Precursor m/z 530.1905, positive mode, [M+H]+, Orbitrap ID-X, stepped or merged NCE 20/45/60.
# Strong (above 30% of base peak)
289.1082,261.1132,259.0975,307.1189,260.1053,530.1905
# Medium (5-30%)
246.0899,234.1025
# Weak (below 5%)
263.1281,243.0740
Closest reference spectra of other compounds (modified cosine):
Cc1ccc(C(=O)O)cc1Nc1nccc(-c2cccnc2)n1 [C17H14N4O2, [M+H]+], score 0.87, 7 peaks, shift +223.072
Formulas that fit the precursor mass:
C25H29ClFN7OS (+1.0 ppm), C28H22F3N7O (-1.1 ppm), C24H31Cl2F2N5O2 (+1.8 ppm), C23H33FN3O6PS (+3.9 ppm), C22H29F2N5O6S (+4.8 ppm); 212 CHNOPSFCl formulas within 5 ppm
Which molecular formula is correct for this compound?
C28H22F3N7O
How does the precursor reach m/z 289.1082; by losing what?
C11H10F3N3
So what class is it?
Benzene and substituted derivatives / Anilides
What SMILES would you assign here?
Cc1cn(-c2cc(NC(=O)c3ccc(C)c(Nc4nccc(-c5cccnc5)n4)c3)cc(C(F)(F)F)c2)cn1
Putative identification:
Nilotinib
